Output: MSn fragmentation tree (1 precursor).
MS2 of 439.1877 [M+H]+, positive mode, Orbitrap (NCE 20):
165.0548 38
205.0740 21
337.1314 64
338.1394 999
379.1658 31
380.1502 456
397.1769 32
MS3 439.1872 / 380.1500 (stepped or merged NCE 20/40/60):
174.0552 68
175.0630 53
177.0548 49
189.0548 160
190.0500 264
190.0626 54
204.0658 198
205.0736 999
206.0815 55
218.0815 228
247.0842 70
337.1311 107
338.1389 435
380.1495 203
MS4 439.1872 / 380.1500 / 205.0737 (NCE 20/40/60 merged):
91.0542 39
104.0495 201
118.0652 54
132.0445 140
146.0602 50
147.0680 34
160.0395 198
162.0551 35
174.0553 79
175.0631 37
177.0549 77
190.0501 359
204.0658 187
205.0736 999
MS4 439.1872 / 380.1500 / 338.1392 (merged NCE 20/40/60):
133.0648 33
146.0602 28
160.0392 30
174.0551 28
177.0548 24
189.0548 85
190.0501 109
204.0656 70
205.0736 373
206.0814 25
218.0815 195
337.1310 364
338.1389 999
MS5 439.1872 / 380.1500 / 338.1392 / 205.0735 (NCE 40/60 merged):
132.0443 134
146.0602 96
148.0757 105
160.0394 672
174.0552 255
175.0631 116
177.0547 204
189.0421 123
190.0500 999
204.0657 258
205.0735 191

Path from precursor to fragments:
C24H27N2O6+, minus C2H5NO gives C22H22NO5+, minus C11H11O2 gives C11H11NO3+
C24H27N2O6+, minus C2H5NO gives C22H22NO5+, minus C2H2O gives C20H20NO4+, minus C9H9O gives C11H11NO3+
formula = C24H26N2O6
class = Organoheterocyclic compounds / Benzodioxoles
smiles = COc1cc(CC(=CNC(C)=O)N(CC(=O)Cc2ccccc2)C(C)=O)cc2c1OCO2
name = Brasiliamide A
